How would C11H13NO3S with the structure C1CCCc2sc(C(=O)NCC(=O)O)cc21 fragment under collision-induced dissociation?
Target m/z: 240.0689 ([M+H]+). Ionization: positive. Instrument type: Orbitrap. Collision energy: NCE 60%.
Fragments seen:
(58.995; 60);
(91.054; 60);
(93.070; 97);
(97.010; 90) (C5H5S+);
(103.054; 102);
(137.006; 100) (C7H5OS+);
(137.042; 118) (C8H9S+);
(165.037; 1000) (C9H9OS+)
